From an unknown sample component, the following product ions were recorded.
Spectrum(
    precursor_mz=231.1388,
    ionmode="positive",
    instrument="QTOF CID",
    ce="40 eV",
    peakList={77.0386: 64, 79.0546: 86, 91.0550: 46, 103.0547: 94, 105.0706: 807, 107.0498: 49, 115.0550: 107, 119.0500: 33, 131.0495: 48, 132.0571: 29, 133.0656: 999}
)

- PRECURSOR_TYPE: [M+H-H2O]+
- Calc. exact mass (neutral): 248.1412
- Proposed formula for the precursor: C15H19O2+
- Dominant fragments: 133.0656 C9H9O+; 115.0550 C9H7+; 105.0706 C8H9+; 103.0547 C8H7+; 79.0546 C6H7+
- Assignment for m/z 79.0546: C6H7+
- Mass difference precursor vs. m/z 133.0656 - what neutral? C6H10O
- Diagnostic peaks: 77.0386 = phenyl
- Formula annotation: C15H20O3
- Double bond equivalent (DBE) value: 6
- Substructure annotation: carboxylic acid; benzene ring
- Structure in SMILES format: OC(=O)C1(c2ccc(OCC(C)C)cc2)CCC1
